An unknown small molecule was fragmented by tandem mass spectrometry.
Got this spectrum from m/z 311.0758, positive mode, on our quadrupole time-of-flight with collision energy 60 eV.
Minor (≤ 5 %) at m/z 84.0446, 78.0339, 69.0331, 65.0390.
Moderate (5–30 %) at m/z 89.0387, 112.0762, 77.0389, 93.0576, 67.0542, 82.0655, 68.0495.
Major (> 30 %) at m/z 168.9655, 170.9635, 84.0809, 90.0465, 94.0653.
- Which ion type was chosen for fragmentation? [M+H]+
- Formula, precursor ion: C14H20BrN2O+
- Which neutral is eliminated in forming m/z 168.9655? C7H14N2O
- Anyone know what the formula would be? C14H19BrN2O
- Count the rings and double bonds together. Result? 6
- Proposed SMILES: CN(Cc1ccccc1Br)C(=O)C1CCNCC1
